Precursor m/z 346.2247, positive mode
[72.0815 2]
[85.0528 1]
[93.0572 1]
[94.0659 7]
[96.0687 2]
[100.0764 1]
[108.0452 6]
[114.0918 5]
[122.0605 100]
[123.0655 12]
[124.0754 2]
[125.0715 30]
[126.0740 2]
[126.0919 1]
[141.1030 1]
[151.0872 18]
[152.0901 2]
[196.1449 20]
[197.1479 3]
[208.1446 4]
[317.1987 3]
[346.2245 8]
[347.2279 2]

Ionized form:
[M+H]+
Give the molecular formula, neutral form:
C18H27N5O2
Precursor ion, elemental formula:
C18H28N5O2+
Structure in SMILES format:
CCN1CCOC(CNCc2ccc(OC)nc2)C1c1ccnn1C
Instrument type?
Bruker timsTOF Pro 2
Collision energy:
stepped 20/40/60 eV
CCS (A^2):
180.8
